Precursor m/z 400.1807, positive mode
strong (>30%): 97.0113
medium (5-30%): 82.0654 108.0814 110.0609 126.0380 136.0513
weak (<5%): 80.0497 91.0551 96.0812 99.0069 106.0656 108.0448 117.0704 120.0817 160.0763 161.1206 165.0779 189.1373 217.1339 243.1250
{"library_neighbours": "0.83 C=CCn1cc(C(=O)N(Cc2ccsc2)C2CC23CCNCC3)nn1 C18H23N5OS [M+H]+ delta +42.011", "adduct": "[M+H]+", "neutral_mass": "399.1729", "candidate_formulas": "C20H25N5O2S (+1.3 ppm), C17H29ClF3N3S (+2.9 ppm), C12H29N7O4S2 (+3.0 ppm), C11H24F2N9O3P (+6.6 ppm), C24H27ClFNO (-7.8 ppm); 92 CHNOPSFCl formulas within 10 ppm", "formula": "C20H25N5O2S", "fragments": "136.0513 C6H6N3O+; 126.0380 C6H8NS+; 110.0609 C6H8NO+; 108.0814 C7H10N+; 97.0113 C5H5S+", "smiles": "C=CCn1cc(C(=O)N2CCC3(CC2)CC3N(Cc2ccsc2)C(C)=O)nn1", "instrument": "Bruker timsTOF Pro 2", "collision_energy": "40 eV", "ccs": "196.1"}
